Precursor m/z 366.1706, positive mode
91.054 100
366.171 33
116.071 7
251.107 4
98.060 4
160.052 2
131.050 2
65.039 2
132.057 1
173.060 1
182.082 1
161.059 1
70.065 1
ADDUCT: [M+H]+
FORMULA: C22H23NO4
SMILES: O=C(O)C1CCN(C(=O)C2CC2c2ccc(OCc3ccccc3)cc2)C1
INSTRUMENT: Bruker timsTOF Pro 2
COLLISION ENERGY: stepped 20/40/60 eV
CCS: 195.2
